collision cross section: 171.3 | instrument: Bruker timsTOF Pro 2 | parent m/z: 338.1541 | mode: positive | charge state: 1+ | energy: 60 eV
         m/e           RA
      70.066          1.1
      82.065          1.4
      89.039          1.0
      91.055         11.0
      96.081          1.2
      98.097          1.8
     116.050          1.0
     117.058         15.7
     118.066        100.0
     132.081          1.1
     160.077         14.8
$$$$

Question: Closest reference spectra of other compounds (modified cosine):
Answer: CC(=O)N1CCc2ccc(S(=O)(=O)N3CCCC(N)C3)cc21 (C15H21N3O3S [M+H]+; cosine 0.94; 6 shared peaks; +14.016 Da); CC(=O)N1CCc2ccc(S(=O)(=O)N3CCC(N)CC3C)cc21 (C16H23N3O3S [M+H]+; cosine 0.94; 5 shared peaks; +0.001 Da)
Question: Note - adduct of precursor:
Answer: [M+H]+
Question: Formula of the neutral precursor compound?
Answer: C16H23N3O3S
Question: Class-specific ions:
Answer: 91.055 = benzyl/tropylium
Question: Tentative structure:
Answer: CNCC1CCCN1S(=O)(=O)c1ccc2c(c1)N(C(C)=O)CC2
Question: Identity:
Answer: 1-[6-({2-[(methylamino)methyl]pyrrolidin-1-yl}sulfonyl)-2,3-dihydro-1H-indol-1-yl]ethan-1-one
